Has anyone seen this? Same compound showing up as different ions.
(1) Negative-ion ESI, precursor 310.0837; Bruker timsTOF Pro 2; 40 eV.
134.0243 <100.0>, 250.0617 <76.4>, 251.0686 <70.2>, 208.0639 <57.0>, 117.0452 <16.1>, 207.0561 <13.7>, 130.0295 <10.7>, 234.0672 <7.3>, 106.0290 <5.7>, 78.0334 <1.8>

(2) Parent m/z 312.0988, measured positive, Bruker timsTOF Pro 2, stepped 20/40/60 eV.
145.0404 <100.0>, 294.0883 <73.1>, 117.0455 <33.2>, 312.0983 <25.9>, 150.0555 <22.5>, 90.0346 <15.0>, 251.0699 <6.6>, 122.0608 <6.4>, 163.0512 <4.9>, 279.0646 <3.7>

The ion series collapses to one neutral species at 311.0910 from 310.0837 as [M-H]-; 311.0915 from 312.0988 as [M+H]+.
1. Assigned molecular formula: C16H13N3O4
2. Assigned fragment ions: from the [M-H]- precursor, 250.0617 C14H8N3O2-; 234.0672 C14H8N3O-; 134.0243 C7H4NO2-; 130.0295 C8H4NO-; 117.0452 C7H5N2-
3. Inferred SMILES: COc1ccc(NC(=O)c2cn3ccccc3n2)c(C(=O)O)c1
